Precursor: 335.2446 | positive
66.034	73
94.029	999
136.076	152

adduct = [M+H]+
neutral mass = 334.2369
candidate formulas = C11H30N10S (-0.7 ppm), C18H30N4O2 (+1.3 ppm), C17H35ClN2O2 (-4.1 ppm), C14H26N10 (+9.4 ppm); 14 CHNOPSFCl formulas within 10 ppm
formula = C18H30N4O2
precursor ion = C18H31N4O2+
fragments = 136.076 C8H10NO+; 94.029 C5H4NO+; 66.034 C4H4N+
smiles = CC(C)n1cccc1C(=O)N1CCOC(CN2CCN(C)CC2)C1
instrument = Bruker timsTOF Pro 2
collision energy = 60 eV
ccs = 174.7
